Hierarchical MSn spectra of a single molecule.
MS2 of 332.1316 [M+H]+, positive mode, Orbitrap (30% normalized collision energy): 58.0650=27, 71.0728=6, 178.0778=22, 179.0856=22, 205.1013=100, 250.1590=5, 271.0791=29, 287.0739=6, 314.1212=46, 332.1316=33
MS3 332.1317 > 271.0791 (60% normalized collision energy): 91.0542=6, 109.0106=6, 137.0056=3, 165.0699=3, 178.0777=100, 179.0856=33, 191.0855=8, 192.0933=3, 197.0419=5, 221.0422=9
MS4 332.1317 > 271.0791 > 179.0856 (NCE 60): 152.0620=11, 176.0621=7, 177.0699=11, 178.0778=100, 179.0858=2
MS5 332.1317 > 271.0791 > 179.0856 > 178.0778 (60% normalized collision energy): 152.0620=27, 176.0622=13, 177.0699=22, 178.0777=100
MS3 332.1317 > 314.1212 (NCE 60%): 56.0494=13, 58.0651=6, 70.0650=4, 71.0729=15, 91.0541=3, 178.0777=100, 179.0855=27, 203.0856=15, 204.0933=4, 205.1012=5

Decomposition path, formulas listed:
C18H22NO3S+ -(C2H7NO)-> C16H15O2S+ -(C2H4O2S)-> C14H11+ -(H)-> C14H10+
C18H22NO3S+ -(H2O)-> C18H20NO2S+
1. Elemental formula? C18H21NO3S
2. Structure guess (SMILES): CN(C)CCC1c2ccccc2C(O)c2ccccc2S1(=O)=O
